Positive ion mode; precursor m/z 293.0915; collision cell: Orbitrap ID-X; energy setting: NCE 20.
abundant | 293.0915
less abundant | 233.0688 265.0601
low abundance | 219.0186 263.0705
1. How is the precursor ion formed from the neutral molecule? [M+Na]+
2. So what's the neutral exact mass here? 270.1021
3. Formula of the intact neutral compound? C13H19O4P
4. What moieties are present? ketone; benzene ring
5. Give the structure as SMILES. c1ccccc1C(=O)C(C)P(=O)(OCC)OCC
